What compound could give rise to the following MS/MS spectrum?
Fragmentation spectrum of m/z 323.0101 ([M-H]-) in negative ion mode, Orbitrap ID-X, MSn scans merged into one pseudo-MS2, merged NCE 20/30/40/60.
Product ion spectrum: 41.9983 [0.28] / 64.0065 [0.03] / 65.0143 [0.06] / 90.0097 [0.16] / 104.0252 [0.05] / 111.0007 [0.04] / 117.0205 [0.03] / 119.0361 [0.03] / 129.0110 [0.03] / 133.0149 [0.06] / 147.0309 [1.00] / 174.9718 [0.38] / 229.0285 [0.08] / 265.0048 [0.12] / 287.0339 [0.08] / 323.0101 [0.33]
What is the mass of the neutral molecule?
324.0181
Deduce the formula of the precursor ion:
C13H9Cl2N4O2-
How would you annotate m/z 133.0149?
C5HN4O-
Hallmark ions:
41.9983 = cyanate
Empirical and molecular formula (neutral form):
C13H10Cl2N4O2
What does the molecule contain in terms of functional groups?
amide; nitrile; benzene ring; pyrazole; aryl chloride
Elucidated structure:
Cc1cc(Cl)cc(Cl)c1OCC(=O)Nc1[nH]ncc1C#N
Exam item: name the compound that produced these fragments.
N-(4-cyano-1H-pyrazol-5-yl)-2-(2,4-dichloro-6-methylphenoxy)acetamide
